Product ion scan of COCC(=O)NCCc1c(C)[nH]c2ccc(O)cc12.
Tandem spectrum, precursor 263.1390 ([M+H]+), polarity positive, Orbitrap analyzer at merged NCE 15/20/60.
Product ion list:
m/z	intensidad
129.070	4
131.073	6
146.096	8
159.068	40
174.092	100
263.140	7
